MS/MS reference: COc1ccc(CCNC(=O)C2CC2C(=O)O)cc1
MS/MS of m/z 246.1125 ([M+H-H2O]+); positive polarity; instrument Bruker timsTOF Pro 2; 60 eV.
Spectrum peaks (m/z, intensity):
77.038 999 C6H5+
78.048 467
91.054 417 C7H7+
103.054 364 C8H7+
118.041 144 C8H6O+
120.055 100 C8H8O+
